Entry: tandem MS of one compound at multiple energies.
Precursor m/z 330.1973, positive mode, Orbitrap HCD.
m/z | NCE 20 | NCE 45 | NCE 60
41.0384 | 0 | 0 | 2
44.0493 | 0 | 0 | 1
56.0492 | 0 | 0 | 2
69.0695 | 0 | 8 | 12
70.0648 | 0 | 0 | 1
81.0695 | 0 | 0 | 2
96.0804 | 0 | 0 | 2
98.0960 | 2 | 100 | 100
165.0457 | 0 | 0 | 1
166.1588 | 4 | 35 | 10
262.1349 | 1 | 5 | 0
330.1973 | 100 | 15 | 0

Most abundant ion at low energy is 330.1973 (C19H25FN3O+); at high energy it is 98.0960 (C6H12N+).
Fragmented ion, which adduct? [M+H]+
Anyone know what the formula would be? C19H24FN3O
Structure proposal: n1cn(CC2CCN(C3CCCC3)CC2)c(=O)c2ccc(F)cc12
